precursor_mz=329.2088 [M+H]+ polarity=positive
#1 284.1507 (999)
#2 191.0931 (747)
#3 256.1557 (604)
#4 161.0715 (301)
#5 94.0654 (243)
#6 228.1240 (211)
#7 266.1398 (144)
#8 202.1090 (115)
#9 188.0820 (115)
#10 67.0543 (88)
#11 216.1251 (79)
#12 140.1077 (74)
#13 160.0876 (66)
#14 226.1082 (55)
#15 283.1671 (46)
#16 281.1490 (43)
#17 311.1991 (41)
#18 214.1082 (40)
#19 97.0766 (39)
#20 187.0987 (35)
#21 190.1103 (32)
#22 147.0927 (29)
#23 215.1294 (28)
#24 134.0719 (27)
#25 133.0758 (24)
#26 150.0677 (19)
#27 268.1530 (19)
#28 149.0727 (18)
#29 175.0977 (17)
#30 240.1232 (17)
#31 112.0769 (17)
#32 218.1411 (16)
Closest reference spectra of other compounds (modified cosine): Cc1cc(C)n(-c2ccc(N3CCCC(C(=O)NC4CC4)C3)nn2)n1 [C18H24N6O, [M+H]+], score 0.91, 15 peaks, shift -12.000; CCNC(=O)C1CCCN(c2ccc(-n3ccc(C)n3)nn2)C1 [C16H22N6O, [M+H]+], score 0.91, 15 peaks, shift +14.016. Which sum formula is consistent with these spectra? C17H24N6O. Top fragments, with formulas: 284.1507 C15H18N5O+, 256.1557 C14H18N5+, 191.0931 C9H11N4O+. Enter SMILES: N1(c2ccc(-n3nc(C)cc3C)nn2)CCCC(C(=O)NCC)C1. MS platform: Bruker timsTOF Pro 2. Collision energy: 40 eV. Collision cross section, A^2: 184.2.
